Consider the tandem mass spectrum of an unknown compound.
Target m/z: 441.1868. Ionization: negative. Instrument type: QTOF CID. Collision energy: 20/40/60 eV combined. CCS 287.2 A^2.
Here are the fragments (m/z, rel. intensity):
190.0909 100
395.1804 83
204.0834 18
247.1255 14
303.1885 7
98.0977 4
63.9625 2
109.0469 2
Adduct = [M+HCOO]-
Formula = C20H29FN2O3S
Smiles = CCC1(CC)CN(C(=O)NC(c2ccc(F)c(C)c2)C2CC2)CCS1(=O)=O
Name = N-[cyclopropyl(4-fluoro-3-methylphenyl)methyl]-2,2-diethyl-1,1-dioxo-1lambda6-thiomorpholine-4-carboxamide
